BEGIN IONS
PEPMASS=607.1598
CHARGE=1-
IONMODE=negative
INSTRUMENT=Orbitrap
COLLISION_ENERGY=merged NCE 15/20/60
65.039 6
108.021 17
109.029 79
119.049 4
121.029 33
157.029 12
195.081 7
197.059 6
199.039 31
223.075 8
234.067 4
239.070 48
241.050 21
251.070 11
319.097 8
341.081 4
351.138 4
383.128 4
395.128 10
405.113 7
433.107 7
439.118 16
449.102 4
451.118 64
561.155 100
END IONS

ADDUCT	[M+HCOO]-
NEUTRAL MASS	562.1628
FORMULA	C34H26O8
NEUTRAL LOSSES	CH2O2 (formic acid from the adduct) to 561.155
CLASS	Phenylpropanoids and polyketides > 2-arylbenzofuran flavonoids
NP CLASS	Shikimates and Phenylpropanoids; Isoflavonoids; 2-arylbenzofurans
SMILES	CC1=CC2c3c(O)cc(-c4cc5ccc(O)cc5o4)cc3OC3(c4ccc(O)cc4O)Oc4cc(O)ccc4C(C1)C23
NAME	Albanol A
